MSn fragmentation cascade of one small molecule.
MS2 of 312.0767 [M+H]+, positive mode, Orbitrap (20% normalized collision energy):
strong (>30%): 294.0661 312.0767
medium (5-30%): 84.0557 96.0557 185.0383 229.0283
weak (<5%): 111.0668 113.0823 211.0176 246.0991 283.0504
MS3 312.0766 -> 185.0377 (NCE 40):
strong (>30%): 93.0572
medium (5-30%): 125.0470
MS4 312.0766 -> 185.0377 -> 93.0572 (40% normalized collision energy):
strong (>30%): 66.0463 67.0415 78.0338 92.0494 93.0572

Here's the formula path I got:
C11H14N5O4S+ -(C4H5N3O2)-> C7H9N2O2S+ -(CH2NO2S)-> C6H7N+
Write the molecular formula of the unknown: C11H13N5O4S. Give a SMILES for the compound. Cc1ncc(S(=O)(=O)NCc2nncn2C)cc1C(=O)O.
